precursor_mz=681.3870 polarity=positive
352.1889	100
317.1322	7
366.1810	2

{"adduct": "[2M+Na]+", "neutral_mass": "329.1991", "formula": "C20H27NO3", "instrument": "Bruker timsTOF Pro 2", "collision_energy": "20 eV", "ccs": "259.7"}
